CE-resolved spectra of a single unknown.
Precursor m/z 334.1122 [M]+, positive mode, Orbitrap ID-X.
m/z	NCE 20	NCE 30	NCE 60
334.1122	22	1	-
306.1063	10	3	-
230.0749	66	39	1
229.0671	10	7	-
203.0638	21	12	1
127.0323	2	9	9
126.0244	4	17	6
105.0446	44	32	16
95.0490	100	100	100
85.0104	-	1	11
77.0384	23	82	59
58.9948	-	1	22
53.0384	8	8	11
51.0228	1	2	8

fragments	77.0384 C6H5+
formula	C18H16N5S+
name	Thiazolyl Blue cation
smiles	Cc1nc(-[n+]2nc(-c3ccccc3)nn2-c2ccccc2)sc1C
